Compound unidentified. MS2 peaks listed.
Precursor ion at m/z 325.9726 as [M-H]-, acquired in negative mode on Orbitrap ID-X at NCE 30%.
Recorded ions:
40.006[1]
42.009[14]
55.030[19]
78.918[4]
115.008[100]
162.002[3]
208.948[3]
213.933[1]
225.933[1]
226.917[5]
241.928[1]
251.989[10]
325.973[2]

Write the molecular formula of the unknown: C10H10BrN5OS. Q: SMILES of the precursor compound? S(CC(=O)Nc1cccc(Br)c1)c1nnnn1C. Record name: N-(3-bromophenyl)-2-[(1-methyl-1H-tetraazol-5-yl)sulfanyl]acetamide.
